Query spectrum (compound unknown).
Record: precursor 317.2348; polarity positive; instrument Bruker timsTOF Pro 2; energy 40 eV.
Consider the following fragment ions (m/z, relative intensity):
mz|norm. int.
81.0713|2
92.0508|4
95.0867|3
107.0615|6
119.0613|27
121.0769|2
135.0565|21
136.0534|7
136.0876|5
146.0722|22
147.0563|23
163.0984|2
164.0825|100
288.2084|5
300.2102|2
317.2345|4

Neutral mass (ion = [M+H]+): 317.2348 - 1.0073 = 316.2275 Da.
Filtering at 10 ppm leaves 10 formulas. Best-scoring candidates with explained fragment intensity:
C15H29FN4O2 +0.2 ppm, 9%
C18H28N4O +3.8 ppm, 97%
C13H28F4N4 +7.9 ppm, 13%
C11H25FN10 +8.7 ppm, 66%
A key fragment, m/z 135.0565, matches C7H7N2O+ derived from C18H28N4O and has no counterpart in C11H25FN10.
C18H28N4O is favoured by the fragmentation data (+3.8 ppm; RDBE 7).
Annotated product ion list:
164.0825 C8H10N3O+, loss of C10H19N
147.0563 C8H7N2O+, loss of C10H22N2
146.0722 C8H8N3+, loss of C10H21NO
135.0565 C7H7N2O+, loss of C11H22N2
119.0613 C7H7N2+, loss of C11H22N2O
Matched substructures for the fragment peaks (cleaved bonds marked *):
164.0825 *C(=O)c1cn[nH]c1C1CCNC1
Verdict: N-(2,2-dicyclobutylethyl)-5-(pyrrolidin-3-yl)-1H-pyrazole-4-carboxamide, formula C18H28N4O, SMILES [nH]1ncc(C(=O)NCC(C2CCC2)C2CCC2)c1C1CCNC1.
